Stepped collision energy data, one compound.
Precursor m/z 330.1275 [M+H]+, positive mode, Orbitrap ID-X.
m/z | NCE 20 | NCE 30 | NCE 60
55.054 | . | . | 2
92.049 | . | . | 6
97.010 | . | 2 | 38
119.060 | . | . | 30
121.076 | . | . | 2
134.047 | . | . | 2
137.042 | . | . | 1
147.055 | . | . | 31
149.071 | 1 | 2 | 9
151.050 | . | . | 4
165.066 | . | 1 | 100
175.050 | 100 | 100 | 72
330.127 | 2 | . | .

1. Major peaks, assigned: 175.050 C9H7N2O2+, 147.055 C8H7N2O+, 119.060 C7H7N2+, 97.010 C5H5S+
2. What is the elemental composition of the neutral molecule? C17H19N3O2S
3. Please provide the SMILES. CC(CNC(=O)c1ccc2[nH]c(=O)n(C)c2c1)Cc1cccs1
